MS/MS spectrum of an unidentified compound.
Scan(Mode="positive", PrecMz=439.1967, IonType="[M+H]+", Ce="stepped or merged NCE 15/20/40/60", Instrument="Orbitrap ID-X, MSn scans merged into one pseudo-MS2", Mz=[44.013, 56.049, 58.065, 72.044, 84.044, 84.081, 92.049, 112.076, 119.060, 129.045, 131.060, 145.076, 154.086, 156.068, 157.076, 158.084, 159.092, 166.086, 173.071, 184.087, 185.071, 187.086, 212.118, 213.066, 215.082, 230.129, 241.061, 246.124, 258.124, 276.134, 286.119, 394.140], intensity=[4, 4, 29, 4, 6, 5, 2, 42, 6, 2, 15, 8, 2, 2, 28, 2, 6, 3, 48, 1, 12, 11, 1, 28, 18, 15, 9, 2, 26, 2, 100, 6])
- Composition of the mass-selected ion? C23H27N4O5+
- Formula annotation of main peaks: 286.119 C15H16N3O3+; 173.071 C10H9N2O+; 112.076 C6H10NO+
- Which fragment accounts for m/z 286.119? C15H16N3O3+
- Write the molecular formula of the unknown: C23H26N4O5
- SMILES: CCNC(=O)CCc1nc2ccccc2n(CC(=O)Nc2cc(OC)cc(OC)c2)c1=O
- Record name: 3-(4-{[(3,5-DIMETHOXYPHENYL)CARBAMOYL]METHYL}-3-OXO-3,4-DIHYDROQUINOXALIN-2-YL)-N-ETHYLPROPANAMIDE
